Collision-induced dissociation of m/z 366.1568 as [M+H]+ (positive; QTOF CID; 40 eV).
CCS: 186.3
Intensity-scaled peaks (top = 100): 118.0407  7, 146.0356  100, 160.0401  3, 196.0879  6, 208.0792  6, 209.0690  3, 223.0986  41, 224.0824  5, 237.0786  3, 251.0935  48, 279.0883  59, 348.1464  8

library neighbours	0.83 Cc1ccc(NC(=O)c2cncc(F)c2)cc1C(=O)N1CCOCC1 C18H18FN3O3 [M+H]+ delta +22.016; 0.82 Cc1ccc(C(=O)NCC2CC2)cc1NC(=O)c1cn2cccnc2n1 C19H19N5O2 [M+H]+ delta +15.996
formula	C19H19N5O3
fragments	348.1464 C19H18N5O2+; 279.0883 C15H11N4O2+; 251.0935 C14H11N4O+; 223.0986 C13H11N4+; 146.0356 C7H4N3O+
rdbe	13
smiles	C1CN(C(=O)c2cc(NC(=O)c3cn4cccnc4n3)ccc2C)CCO1
